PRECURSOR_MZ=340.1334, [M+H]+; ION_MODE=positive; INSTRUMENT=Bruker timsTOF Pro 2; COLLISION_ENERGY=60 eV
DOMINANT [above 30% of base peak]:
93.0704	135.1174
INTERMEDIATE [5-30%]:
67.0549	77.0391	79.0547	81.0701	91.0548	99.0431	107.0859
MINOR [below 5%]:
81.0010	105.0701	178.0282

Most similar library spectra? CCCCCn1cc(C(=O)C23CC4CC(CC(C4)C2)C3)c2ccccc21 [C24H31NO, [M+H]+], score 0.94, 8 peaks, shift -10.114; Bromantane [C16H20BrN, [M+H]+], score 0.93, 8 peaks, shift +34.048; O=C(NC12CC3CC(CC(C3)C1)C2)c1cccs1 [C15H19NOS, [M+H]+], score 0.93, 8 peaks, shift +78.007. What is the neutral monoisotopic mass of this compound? 339.1253. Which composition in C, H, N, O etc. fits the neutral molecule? C15H21N3O4S. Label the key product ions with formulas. 135.1174 C10H15+; 107.0859 C8H11+; 93.0704 C7H9+; 81.0701 C6H9+; 79.0547 C6H7+. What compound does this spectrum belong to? N-[3-(methanesulfonylmethyl)-1,2,4-oxadiazol-5-yl]adamantane-2-carboxamide. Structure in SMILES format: CS(=O)(=O)Cc1noc(NC(=O)C2C3CC4CC(C3)CC2C4)n1.
